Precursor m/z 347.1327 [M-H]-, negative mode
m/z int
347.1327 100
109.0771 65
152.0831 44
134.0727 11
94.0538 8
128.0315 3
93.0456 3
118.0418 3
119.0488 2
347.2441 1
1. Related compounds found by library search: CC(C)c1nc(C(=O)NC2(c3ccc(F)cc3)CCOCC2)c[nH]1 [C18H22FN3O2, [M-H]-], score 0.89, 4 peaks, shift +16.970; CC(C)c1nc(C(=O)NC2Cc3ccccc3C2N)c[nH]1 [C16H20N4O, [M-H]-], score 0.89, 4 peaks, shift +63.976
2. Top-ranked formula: C17H18F2N4O2
3. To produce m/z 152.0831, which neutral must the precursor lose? C10H7F2NO
4. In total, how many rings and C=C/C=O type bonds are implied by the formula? 10
5. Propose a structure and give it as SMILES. c1ccc(F)c(N2CC(NC(=O)c3cn[nH]c3C(C)C)CC2=O)c1F
6. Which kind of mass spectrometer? Bruker timsTOF Pro 2
7. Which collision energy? stepped 20/40/60 eV
8. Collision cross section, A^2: 190.4
